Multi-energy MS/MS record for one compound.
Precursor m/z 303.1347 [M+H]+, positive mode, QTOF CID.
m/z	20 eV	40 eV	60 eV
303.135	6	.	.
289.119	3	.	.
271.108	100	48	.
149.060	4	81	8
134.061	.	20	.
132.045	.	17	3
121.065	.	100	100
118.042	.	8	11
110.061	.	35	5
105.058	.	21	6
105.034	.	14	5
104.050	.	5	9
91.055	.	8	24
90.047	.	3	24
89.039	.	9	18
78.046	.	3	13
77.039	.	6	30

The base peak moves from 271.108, C15H15N2O3+, at the lowest energy to 121.065, C8H9O+, at the highest.
Major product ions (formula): 271.108 C15H15N2O3+, 149.060 C9H9O2+, 134.061 C8H8NO+, 132.045 C8H6NO+, 121.065 C8H9O+, 118.042 C8H6O+, 110.061 C6H8NO+, 105.058 C7H7N+. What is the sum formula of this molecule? C16H18N2O4. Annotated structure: COC(=O)c1ccc(CNC(=O)Cc2c(C)noc2C)cc1.
